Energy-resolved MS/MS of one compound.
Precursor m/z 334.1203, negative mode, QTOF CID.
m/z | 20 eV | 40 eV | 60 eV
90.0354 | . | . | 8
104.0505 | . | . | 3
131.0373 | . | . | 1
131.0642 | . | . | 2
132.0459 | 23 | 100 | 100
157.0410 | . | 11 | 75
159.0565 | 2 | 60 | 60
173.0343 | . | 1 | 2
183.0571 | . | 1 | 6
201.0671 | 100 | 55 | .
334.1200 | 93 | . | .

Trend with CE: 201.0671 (C11H9N2O2-) dominant early, 132.0459 (C8H6NO-) dominant late.
ADDUCT	[M-H]-
FRAGMENTS	201.0671 C11H9N2O2-, 159.0565 C9H7N2O-, 157.0410 C9H5N2O-, 132.0459 C8H6NO-
FORMULA	C19H17N3O3
NAME	5-methyl-N-(2-oxo-2,3,4,5-tetrahydro-1H-1-benzazepin-7-yl)furo[3,2-b]pyridine-2-carboxamide
SMILES	Cc1ccc2oc(C(=O)Nc3ccc4c(c3)CCCC(=O)N4)cc2n1
